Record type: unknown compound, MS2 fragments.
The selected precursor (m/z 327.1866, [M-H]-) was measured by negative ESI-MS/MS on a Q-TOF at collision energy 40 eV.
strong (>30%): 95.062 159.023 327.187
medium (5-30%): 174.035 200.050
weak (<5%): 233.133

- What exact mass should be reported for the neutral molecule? 328.1933
- Which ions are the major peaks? 200.050 C7H10N3O2S-; 159.023 C5H7N2O2S-; 95.062 C5H7N2-
- What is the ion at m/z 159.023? C5H7N2O2S-
- Formula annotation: C15H28N4O2S
- Ring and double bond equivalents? 4
- Functional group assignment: tertiary amine; sulfonamide; piperidine; pyrazole
- Identity: N-[1-(3,5-dimethylpiperidin-1-yl)propan-2-yl]-1,4-dimethyl-1H-pyrazole-5-sulfonamide
- Structure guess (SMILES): Cc1cnn(C)c1S(=O)(=O)NC(C)CN1CC(C)CC(C)C1
